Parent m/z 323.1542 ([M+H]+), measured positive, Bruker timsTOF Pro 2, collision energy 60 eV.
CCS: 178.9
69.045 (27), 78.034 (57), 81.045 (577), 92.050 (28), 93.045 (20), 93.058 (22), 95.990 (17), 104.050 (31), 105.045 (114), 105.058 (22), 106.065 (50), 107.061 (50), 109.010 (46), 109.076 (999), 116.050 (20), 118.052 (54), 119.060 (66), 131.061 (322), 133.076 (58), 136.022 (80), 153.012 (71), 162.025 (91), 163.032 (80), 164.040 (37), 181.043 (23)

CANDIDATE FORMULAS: C16H28Cl2O2 (+0.9 ppm), C15H22N4O2S (+1.8 ppm), C7H21ClF2N8O2 (+7.8 ppm), C10H20F2N8S (-9.5 ppm); 37 CHNOPSFCl formulas within 10 ppm
FORMULA: C15H22N4O2S
SMILES: CC(C)(C)S(=O)(=O)c1ccc(NCCCn2cccn2)cn1
